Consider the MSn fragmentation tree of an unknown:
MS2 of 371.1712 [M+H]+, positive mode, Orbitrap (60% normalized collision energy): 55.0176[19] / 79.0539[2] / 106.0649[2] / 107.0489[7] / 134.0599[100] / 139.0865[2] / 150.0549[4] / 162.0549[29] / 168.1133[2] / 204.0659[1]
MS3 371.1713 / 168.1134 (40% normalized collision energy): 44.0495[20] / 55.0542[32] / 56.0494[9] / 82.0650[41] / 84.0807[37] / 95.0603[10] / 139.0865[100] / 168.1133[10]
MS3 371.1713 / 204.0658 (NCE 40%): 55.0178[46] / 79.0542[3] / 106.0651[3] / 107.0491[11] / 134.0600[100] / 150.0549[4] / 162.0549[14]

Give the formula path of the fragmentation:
C19H23N4O4+, minus C11H9NO3 gives C8H14N3O+
C19H23N4O4+, minus C8H13N3O gives C11H10NO3+
Identify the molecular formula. C19H22N4O4
Please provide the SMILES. Cc1noc(C2CCCN(C(=O)CCN3C(=O)COc4ccccc43)C2)n1
